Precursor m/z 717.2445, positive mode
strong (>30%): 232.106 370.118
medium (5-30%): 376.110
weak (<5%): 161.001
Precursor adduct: [2M+Na]+. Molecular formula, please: C17H18FN3O4. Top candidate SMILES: C1CCC(NC(=O)c2cccc(F)c2O)CN1C(=O)c1cc(C)no1. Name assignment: 3-fluoro-2-hydroxy-N-[(3R)-1-(3-methyl-1,2-oxazole-5-carbonyl)piperidin-3-yl]benzamide. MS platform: Bruker timsTOF Pro 2. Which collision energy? 20/40/60 eV combined. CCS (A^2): 261.4.
